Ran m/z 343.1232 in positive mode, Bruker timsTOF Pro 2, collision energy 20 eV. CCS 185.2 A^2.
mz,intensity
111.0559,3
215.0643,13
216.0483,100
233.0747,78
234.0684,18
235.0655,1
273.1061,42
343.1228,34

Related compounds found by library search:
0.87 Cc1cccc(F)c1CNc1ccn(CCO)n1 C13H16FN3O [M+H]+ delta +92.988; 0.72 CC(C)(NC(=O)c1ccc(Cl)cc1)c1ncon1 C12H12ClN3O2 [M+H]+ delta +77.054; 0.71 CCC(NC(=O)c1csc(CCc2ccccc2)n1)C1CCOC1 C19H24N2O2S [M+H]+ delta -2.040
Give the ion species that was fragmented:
[M+H]+
Give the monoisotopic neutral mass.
342.1150
What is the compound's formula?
C17H18N4O2S
Molecular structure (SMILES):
n1c(C(=O)NC(C)(C)c2ncon2)csc1Cc1ccc(C)cc1
